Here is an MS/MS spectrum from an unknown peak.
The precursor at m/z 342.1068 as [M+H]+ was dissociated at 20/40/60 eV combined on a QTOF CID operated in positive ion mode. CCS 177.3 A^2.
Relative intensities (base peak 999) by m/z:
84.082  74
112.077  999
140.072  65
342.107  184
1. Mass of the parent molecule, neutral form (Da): 341.0987
2. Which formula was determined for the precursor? C15H15F3N3O3+
3. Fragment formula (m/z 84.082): C5H10N+
4. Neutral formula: C15H14F3N3O3
5. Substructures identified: lactam; benzene ring; trifluoromethyl
6. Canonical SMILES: CN1CCC(C)(c2nc(-c3ccc(OC(F)(F)F)cc3)no2)C1=O
7. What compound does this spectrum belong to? 1,3-dimethyl-3-{3-[4-(trifluoromethoxy)phenyl]-1,2,4-oxadiazol-5-yl}pyrrolidin-2-one
